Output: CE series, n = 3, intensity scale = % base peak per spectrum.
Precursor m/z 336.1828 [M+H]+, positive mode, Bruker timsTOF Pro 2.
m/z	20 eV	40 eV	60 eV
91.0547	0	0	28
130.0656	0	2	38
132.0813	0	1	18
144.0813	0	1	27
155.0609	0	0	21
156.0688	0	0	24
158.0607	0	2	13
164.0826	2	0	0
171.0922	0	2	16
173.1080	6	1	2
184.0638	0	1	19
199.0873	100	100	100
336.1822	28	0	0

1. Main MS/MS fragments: 199.0873 C12H11N2O+, 184.0638 C9H6N5+, 171.0922 C11H11N2+, 156.0688 C10H8N2+, 155.0609 C10H7N2+, 91.0547 C7H7+
2. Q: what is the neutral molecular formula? C19H21N5O
3. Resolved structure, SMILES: Cc1cccc(-n2ncc(C(=O)N3CCCC3c3ccn[nH]3)c2C)c1
4. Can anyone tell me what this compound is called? 5-methyl-1-(3-methylphenyl)-4-[2-(1H-pyrazol-5-yl)pyrrolidine-1-carbonyl]-1H-pyrazole
